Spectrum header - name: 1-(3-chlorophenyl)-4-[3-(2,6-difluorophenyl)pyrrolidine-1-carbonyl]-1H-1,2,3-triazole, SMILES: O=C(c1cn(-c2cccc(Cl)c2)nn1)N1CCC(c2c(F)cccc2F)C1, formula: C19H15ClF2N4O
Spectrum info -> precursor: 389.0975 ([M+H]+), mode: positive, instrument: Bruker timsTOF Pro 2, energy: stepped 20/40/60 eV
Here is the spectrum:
111.000:10[C6H4Cl+] 116.050:5 117.058:14 123.000:6 127.036:100[C7H5F2+] 138.011:5 139.036:5[C8H5F2+] 145.051:7[C7H5N4+] 150.011:17 153.052:3[C9H7F2+] 167.067:65[C10H9F2+] 178.006:57 180.022:79 182.078:55[C10H10F2N+] 184.094:21[C10H12F2N+] 210.073:6[C11H10F2NO+] 298.128:5 333.097:7 361.092:27 389.099:5[C19H16ClF2N4O+]
